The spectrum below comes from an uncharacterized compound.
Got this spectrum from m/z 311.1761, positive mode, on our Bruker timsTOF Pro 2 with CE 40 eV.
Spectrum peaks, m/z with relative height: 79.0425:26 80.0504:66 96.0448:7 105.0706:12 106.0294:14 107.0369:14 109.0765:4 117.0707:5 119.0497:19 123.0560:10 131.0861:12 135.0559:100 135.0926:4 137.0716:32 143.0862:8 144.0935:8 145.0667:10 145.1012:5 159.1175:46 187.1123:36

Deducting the [M+H]+ adduct from the precursor gives 311.1761 - 1.0073 = 310.1688 Da.
formula_candidates=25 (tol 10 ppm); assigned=C19H22N2O2; error=+2.2 ppm; rdbe=10
With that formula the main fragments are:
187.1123 C13H15O+, loss of C6H8N2O
159.1175 C12H15+, loss of C7H8N2O2
137.0716 C7H9N2O+, loss of C12H14O
135.0559 C7H7N2O+, loss of C12H16O
119.0497 C8H7O+, loss of C11H16N2O
80.0504 C5H6N+, loss of C14H17NO2
79.0425 C5H5N+, loss of C14H18NO2
Substructures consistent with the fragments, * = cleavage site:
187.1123 *CC1CCCOC1c1ccc(C)cc1
137.0716 *CNC(=O)c1ccncc1
135.0559 *CNC(=O)c1ccncc1
119.0497 *OC(*)c1ccc(C)cc1
Result: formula C19H22N2O2, SMILES Cc1ccc(C2OCCCC2CNC(=O)c2ccncc2)cc1
